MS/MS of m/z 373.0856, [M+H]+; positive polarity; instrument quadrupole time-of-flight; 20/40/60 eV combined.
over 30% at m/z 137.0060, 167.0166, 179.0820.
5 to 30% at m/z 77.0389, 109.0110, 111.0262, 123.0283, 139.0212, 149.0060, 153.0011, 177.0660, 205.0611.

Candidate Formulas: C18H16N2O5S (+0.9 ppm), C11H10F6N6O2 (+3.7 ppm), C8H19F3N4O5S2 (+9.2 ppm); 165 CHNOPSFCl formulas within 10 ppm
Formula: C18H16N2O5S
Precursor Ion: C18H17N2O5S+
Fragments: 179.0820 C9H11N2O2+, 167.0166 C8H7O2S+, 139.0212 C7H7OS+, 137.0060 C7H5OS+, 109.0110 C6H5S+
Rdbe: 12
Smiles: COc1ccc(-c2noc(CSc3ccccc3C(=O)O)n2)cc1OC
